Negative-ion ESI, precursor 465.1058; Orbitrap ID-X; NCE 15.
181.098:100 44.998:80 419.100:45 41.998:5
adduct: [M+HCOO]-
neutral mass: 420.1075
candidate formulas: C21H22ClFN2O2S (+0.3 ppm), C10H18F6N4O7 (-0.9 ppm), C11H23ClFN6O6P (-3.2 ppm), C16H22ClF5N2OS (+3.4 ppm); 123 CHNOPSFCl formulas within 5 ppm
formula: C21H22ClFN2O2S
fragments: 419.100 C21H21ClFN2O2S-, 181.098 C9H13N2O2-, 41.998 CNO-
diagnostic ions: 41.998 = cyanate
smiles: CC(=O)NC1CCC(NC(=O)c2c(F)cccc2Sc2ccc(Cl)cc2)CC1
